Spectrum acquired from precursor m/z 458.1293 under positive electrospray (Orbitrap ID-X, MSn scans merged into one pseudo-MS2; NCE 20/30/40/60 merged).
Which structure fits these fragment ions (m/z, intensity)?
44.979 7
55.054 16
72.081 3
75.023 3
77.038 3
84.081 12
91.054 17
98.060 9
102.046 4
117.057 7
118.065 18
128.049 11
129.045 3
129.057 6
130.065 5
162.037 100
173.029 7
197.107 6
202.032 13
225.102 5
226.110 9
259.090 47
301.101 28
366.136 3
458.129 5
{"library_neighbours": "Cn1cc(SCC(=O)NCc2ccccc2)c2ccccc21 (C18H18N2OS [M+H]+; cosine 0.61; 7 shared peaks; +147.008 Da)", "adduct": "[M+H]+", "formula": "C23H24ClN3O3S", "smiles": "COc1ccc(Cl)cc1NC(=O)CSc1cn(CC(=O)N2CCCC2)c2ccccc12"}
